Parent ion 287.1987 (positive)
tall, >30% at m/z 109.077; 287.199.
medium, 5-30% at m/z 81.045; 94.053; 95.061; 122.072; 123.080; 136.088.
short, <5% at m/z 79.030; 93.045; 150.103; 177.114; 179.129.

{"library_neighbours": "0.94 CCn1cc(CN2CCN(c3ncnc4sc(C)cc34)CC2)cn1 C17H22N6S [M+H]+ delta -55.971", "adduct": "[M+H]+", "formula": "C15H22N6", "fragments": "109.077 C6H9N2+; 94.053 C5H6N2+; 81.045 C4H5N2+", "smiles": "CCn1cc(CN2CCN(c3ccnc(C)n3)CC2)cn1", "instrument": "Bruker timsTOF Pro 2", "collision_energy": "20/40/60 eV combined", "ccs": "177.3"}
